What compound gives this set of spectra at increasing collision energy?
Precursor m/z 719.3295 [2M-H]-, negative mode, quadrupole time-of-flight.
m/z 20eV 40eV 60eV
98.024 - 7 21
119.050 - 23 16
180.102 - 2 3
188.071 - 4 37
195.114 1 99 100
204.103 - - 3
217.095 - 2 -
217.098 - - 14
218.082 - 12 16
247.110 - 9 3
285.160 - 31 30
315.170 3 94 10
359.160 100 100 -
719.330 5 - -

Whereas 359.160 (C19H23N2O5-) is the most intense fragment under gentle conditions, 195.114 (C10H15N2O2-) prevails under harsh ones.
{"formula": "C19H24N2O5", "smiles": "c1(OC)ccc(CNC(=O)C2CC(=O)N(C3CCCC3)C2)cc1C(=O)O"}
